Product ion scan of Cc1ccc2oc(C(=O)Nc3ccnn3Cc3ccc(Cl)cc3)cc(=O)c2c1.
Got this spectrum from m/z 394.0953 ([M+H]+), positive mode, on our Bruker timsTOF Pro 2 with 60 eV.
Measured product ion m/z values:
strong (>30%): 125.0156 [C7H6Cl+]
medium (5-30%): 89.0387 [C7H5+] 98.9999
